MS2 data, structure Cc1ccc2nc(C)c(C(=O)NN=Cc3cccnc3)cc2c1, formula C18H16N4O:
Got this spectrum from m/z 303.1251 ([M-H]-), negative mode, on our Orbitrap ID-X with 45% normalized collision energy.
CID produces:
30-100%: 41.998 / 118.029 / 156.081 / 181.076 | 5-30%: 199.087 / 273.103 / 275.118 / 303.124 | 0-5%: 90.034 / 168.081 / 231.092 / 245.107
